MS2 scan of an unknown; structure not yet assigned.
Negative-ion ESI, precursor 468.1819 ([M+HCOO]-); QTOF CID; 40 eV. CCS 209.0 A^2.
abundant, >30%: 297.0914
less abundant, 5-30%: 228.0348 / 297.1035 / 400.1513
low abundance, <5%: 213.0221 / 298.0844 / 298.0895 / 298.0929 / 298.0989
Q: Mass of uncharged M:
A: 423.1828
Q: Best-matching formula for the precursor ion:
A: C21H30N3O7S-
Q: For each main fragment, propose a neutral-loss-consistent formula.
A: 297.0914 C13H17N2O4S-; 228.0348 C9H10NO4S-
Q: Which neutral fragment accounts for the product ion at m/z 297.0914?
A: C8H13NO3
Q: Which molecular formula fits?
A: C20H29N3O5S
Q: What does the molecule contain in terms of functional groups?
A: ester; methoxy; sulfonamide; urea; benzene ring; piperazine
Q: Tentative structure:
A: COC(=O)c1ccc(C)c(S(=O)(=O)N2CCN(C(=O)NC3CCCCC3)CC2)c1
Q: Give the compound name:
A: methyl 3-{[4-(cyclohexylcarbamoyl)piperazin-1-yl]sulfonyl}-4-methylbenzoate
